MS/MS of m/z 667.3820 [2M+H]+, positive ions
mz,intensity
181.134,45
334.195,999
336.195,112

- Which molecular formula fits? C18H27N3OS
- Deduced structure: CN1C2CCCC1CC(NC(=O)N(Cc1cccs1)C1CC1)C2
- Instrument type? Bruker timsTOF Pro 2
- Energy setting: 40 eV
- Collision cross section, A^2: 253.9
